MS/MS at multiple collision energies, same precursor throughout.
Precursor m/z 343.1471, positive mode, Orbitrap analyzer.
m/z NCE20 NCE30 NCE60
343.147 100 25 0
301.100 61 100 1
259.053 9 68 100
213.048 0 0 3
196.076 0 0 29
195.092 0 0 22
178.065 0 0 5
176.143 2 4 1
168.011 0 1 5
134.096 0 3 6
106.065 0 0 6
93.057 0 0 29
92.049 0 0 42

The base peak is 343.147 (C19H23N2O2S+) when the collision energy is low and 259.053 (C13H11N2O2S+) when it is high.
{"adduct": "[M+H]+", "fragments": "301.100 C16H17N2O2S+, 259.053 C13H11N2O2S+", "formula": "C19H22N2O2S", "smiles": "CC(C)c1cccc(C(C)C)c1NC1=NS(=O)(=O)c2ccccc21"}
